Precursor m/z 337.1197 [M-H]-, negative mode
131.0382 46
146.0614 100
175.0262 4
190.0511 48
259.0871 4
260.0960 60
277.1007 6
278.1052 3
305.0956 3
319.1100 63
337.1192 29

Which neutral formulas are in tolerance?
C19H18N2O4 (+0.9 ppm), C11H23ClN6O2S (-6.5 ppm), C12H23N2O7P (+8.0 ppm), C14H24F2N2OS2 (-8.4 ppm); 72 CHNOPSFCl formulas within 10 ppm
Identify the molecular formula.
C19H18N2O4
Peak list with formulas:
319.1100 C19H15N2O3-; 190.0511 C10H8NO3-; 146.0614 C9H8NO-
Which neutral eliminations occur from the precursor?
H2O (water) to 319.1100
RDBE:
12
So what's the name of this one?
methyl 4-methyl-3-(2-oxo-1,2,3,4-tetrahydroquinoline-6-amido)benzoate
Enter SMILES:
COC(=O)c1ccc(C)c(NC(=O)c2ccc3c(c2)CCC(=O)N3)c1
Instrument:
Bruker timsTOF Pro 2
CE:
40 eV
Collision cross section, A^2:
189.9
